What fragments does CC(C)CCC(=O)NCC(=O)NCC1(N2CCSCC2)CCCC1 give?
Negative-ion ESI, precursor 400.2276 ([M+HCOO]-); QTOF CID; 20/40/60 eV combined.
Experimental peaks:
mass/charge  Relative
400.227      2
354.222      100
294.218      29
256.149      5
196.146      43
153.103      7
